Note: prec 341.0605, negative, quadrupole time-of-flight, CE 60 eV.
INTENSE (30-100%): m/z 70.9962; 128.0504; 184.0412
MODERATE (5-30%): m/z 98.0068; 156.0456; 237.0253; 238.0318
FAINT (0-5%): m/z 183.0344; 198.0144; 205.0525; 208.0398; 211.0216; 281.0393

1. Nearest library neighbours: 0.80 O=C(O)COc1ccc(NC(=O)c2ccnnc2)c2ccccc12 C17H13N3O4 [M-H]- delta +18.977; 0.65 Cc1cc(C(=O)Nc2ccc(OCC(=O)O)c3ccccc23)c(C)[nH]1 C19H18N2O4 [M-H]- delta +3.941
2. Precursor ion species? [M-H]-
3. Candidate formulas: C17H14N2O4S (+1.0 ppm), C9H18N4O6S2 (+2.9 ppm), C9H18F3O8P (-4.0 ppm), C15H13F3N2O2S (+8.2 ppm), C13H16ClN4O3P (+8.5 ppm); 110 CHNOPSFCl formulas within 10 ppm
4. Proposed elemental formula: C17H14N2O4S
5. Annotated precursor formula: C17H13N2O4S-
6. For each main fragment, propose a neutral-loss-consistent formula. 184.0412 C11H6NO2-, 128.0504 C9H6N-, 98.0068 C4H4NS-
7. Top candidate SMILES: Cc1ncsc1C(=O)Nc1ccc(OCC(=O)O)c2ccccc12
